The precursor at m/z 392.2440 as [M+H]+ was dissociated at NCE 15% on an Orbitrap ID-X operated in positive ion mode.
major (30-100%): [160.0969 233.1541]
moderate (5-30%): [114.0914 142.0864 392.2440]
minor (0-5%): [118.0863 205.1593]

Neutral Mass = 391.2359
Precursor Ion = C22H34NO5+
Formula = C22H33NO5
Rdbe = 7
Np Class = Terpenoids > Sesquiterpenoids
Groups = ester; lactone; amide
Smiles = O(C(=O)C(NC(C)=O)C(C)C)C1CCC(C)(C)C2CCC3=C(COC3=O)C12C
Name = Purpuride
Reported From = Penicillium purpurogenum
